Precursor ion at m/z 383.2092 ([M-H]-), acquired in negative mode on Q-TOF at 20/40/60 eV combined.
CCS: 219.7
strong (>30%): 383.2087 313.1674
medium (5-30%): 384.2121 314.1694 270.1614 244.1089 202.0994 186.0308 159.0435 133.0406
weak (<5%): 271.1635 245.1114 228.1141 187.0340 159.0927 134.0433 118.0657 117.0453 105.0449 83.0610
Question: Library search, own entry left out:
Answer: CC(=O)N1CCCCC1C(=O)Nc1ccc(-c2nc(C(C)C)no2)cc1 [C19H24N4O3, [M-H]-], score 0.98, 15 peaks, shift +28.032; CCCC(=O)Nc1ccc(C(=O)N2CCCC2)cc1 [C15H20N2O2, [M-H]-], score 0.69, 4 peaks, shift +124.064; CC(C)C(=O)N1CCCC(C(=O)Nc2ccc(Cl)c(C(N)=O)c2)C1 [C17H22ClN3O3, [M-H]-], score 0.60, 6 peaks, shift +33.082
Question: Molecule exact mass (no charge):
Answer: 384.2161
Question: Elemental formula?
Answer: C21H28N4O3
Question: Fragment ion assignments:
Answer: 313.1674 C17H21N4O2-, 270.1614 C16H20N3O-, 244.1089 C13H14N3O2-, 186.0308 C9H4N3O2-, 133.0406 C7H5N2O-
Question: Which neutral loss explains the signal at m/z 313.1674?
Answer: C4H6O
Question: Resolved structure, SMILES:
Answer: CCCC(=O)N1CCCCC1C(=O)Nc1ccc(-c2nc(C(C)C)no2)cc1
